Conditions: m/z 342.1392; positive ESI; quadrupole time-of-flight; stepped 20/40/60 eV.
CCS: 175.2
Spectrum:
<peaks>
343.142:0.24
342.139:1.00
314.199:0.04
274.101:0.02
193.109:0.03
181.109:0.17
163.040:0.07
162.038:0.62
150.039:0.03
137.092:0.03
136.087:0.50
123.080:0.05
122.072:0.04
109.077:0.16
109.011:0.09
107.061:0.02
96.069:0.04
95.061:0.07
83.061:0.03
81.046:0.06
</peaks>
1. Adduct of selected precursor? [M+H]+
2. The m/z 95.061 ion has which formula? C5H7N2+
3. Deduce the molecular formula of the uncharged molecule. C17H19N5OS
4. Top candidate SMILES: O=C(CN1CCn2cncc2C1)NCCc1nc2ccccc2s1
